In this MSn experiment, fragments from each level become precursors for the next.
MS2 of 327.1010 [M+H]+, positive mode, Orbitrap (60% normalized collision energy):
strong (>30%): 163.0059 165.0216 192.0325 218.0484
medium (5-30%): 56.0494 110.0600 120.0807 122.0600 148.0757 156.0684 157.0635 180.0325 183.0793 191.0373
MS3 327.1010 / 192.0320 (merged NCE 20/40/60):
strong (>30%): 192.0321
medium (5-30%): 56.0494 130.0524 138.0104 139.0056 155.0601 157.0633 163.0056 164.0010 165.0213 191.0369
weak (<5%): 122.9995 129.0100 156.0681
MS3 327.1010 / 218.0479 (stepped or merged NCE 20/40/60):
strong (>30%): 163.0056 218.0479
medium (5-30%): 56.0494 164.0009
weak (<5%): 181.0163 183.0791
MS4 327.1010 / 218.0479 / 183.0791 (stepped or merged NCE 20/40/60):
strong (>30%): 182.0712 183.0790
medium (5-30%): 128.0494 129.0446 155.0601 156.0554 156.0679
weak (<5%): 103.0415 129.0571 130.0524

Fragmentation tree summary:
C17H16ClN4O+, minus C8H9NO gives C9H7ClN3+
C17H16ClN4O+, minus C6H7NO gives C11H9ClN3+, minus Cl gives C11H9N3+
1. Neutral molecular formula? C17H15ClN4O
2. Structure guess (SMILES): C1C(Oc2ccnc(C)c2)CN1c1ncnc2ccc(Cl)cc12
